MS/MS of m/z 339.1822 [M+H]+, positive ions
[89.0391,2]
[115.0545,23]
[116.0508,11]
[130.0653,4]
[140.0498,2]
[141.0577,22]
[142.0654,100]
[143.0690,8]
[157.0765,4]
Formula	C19H22N4O2
Smiles	CCn1cc(OC2COCC2NCc2cccc3cccnc23)cn1
Name	(3S,4S)-4-[(1-ethyl-1H-pyrazol-4-yl)oxy]-N-[(quinolin-8-yl)methyl]oxolan-3-amine
Instrument	Bruker timsTOF Pro 2
Collision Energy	60 eV
Ccs	182.0
